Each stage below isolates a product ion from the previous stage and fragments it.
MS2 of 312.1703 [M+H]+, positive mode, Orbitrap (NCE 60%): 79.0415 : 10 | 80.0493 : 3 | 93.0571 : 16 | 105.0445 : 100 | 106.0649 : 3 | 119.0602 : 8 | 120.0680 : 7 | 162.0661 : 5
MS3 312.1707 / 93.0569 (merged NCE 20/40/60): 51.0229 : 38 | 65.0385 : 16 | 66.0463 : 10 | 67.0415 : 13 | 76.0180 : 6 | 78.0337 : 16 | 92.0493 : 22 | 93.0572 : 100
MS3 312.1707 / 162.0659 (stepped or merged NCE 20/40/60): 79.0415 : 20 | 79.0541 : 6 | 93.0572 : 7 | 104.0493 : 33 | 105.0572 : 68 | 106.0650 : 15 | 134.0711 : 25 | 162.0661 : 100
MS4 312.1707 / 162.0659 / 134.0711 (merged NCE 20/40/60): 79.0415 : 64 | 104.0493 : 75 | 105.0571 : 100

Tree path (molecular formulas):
C18H22N3O2+, minus C10H14O gives C8H8N3O+, minus CO gives C7H8N3+
Question: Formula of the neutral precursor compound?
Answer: C18H21N3O2
Question: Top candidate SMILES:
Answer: c1(C=NNC(=O)COc2ccccc2C(C)(C)C)ccncc1
Question: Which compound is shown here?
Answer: 2-(2-tert-butylphenoxy)-N'-(4-pyridinylmethylene)acetohydrazide
